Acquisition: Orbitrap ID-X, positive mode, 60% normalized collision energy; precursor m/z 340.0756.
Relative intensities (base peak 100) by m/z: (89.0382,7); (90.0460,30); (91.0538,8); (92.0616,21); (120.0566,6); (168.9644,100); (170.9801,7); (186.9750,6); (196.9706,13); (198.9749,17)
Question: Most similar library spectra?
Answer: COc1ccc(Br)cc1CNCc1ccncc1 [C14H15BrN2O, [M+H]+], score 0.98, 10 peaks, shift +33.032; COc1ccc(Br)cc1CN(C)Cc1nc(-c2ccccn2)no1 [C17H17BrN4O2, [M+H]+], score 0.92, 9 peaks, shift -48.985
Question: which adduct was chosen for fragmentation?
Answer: [M+H]+
Question: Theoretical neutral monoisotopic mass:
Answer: 339.0695
Question: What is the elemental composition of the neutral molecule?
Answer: C13H18BrN5O
Question: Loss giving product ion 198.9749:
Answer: C5H11N5
Question: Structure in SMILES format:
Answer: CCCCn1nnc(NCc2cc(Br)ccc2OC)n1
